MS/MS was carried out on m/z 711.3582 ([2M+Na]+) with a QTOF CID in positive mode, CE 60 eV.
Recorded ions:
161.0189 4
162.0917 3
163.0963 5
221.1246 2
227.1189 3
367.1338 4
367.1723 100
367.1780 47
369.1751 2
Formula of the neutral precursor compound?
C18H24N4O3
SMILES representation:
C(=O)(c1cccn1C1CCCC1)N1CCOC(C)C1c1nc(C)no1
Substance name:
(2R,3S)-4-(1-cyclopentyl-1H-pyrrole-2-carbonyl)-2-methyl-3-(3-methyl-1,2,4-oxadiazol-5-yl)morpholine
